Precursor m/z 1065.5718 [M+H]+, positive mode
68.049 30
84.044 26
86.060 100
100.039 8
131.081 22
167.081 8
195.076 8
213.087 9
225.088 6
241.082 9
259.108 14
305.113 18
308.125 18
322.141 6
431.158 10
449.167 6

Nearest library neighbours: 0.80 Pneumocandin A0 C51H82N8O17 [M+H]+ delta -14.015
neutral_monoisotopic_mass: 1064.5641
Provide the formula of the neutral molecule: C50H80N8O17
Class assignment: Amino acids, peptides, and analogues
Biosynthetic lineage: Amino acids and Peptides > Oligopeptides > Cyclic peptides
Identify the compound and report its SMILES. CCC(C)CC(C)CCCCCCCCC(=O)NC1CC(O)C(O)NC(=O)C2C(O)CCN2C(=O)C(C(O)CC(N)=O)NC(=O)C(C(O)C(O)c2ccc(O)cc2)NC(=O)C2CC(O)CN2C(=O)C(C(C)O)NC1=O
Compound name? Pneumocandin B0
Genus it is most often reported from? Glarea
Which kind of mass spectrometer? Orbitrap ID-X, MSn scans merged into one pseudo-MS2
CE: merged NCE 15/20/30/40/60
